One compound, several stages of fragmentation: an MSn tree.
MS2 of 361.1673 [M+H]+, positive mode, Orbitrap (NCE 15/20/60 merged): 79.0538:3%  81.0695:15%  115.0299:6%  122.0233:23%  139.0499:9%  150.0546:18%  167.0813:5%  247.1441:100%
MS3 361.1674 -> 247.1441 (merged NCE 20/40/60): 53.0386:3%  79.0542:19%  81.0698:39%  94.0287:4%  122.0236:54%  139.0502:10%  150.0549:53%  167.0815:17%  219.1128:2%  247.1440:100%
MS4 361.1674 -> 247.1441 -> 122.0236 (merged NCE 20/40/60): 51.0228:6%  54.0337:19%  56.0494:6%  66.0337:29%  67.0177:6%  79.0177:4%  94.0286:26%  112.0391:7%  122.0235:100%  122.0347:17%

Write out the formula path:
C18H22FN4O3+ -(C4H3FN2O)-> C14H19N2O2+ -(C8H15N)-> C6H4NO2+
- What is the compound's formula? C18H21FN4O3
- Structure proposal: Fc1cnc(OC2CCC(NC(=O)c3ccc(OCC)nc3)CC2)nc1
